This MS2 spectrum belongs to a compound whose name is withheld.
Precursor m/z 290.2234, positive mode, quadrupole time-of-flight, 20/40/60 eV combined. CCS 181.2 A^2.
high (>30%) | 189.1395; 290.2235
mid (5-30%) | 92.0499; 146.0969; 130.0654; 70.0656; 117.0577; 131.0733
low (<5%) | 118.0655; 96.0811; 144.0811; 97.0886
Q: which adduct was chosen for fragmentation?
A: [M+H]+
Q: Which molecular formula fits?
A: C17H27N3O
Q: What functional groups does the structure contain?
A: amide, tertiary amine, pyridine, piperidine
Q: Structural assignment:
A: CCC(C)NC(=O)CN1CCC(Cc2cccnc2)CC1
Q: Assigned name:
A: N-(butan-2-yl)-2-{4-[(pyridin-3-yl)methyl]piperidin-1-yl}acetamide
